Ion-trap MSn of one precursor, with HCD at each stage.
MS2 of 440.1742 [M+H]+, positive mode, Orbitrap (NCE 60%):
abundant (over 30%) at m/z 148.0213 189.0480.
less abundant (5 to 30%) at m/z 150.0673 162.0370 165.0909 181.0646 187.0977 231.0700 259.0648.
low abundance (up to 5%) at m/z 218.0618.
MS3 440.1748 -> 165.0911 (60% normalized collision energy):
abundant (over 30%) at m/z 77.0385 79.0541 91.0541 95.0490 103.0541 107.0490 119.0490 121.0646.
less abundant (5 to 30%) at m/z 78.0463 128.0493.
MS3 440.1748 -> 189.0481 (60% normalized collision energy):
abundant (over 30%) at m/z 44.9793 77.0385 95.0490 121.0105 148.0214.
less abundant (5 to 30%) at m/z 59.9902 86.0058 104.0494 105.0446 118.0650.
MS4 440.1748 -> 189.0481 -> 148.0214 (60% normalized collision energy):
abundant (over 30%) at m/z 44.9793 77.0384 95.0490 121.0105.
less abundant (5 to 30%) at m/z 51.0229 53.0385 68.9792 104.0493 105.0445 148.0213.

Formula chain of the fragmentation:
C22H26N5O3S+ -(C12H13N5OS)-> C10H13O2+
Elemental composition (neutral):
C22H25N5O3S
Putative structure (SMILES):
COc1ccc(CCNC(=O)CSc2nnc3n2CCN3c2ccccc2)cc1OC
